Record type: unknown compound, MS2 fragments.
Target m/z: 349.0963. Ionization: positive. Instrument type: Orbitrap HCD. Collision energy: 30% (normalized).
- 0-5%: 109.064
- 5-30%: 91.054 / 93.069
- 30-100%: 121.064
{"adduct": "[M+H]+", "formula": "C15H16N4O4S", "smiles": "COc1ccccc1Cn1cnc2c(c(S(C)(=O)=O)nn2C)c1=O"}
